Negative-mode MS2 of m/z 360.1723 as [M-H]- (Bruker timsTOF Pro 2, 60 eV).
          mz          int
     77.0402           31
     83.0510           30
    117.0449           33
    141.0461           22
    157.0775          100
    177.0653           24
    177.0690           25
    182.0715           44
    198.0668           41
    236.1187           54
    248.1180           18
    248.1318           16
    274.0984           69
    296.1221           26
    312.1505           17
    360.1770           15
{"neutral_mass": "361.1790", "formula": "C22H23N3O2", "fragments": "274.0984 C17H12N3O-; 236.1187 C15H14N3-; 198.0668 C11H8N3O-; 182.0715 C11H8N3-; 157.0775 C10H9N2-", "smiles": "Cc1cccc(-c2cc(NC(=O)C3CCOCC3)n(-c3ccccc3)n2)c1"}
